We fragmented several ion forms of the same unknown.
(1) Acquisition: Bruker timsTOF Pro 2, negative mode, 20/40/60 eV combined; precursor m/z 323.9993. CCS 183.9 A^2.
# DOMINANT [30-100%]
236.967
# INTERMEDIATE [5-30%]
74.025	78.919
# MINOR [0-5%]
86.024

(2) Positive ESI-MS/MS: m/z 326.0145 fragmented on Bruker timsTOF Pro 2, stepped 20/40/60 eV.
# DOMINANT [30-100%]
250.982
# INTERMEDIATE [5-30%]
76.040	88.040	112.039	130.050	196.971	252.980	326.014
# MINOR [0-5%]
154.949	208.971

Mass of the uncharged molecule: 325.0066 from 323.9993 as [M-H]-; 325.0072 from 326.0145 as [M+H]+.
{"formula": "C12H12BrN3O3", "fragments": "from the [M-H]- precursor, 236.967 C9H6BrN2O-; 78.919 Br-; 74.025 C2H4NO2-", "smiles": "O=C(CO)NCCc1nc(-c2cccc(Br)c2)no1", "name": "N-{2-[3-(3-bromophenyl)-1,2,4-oxadiazol-5-yl]ethyl}-2-hydroxyacetamide"}
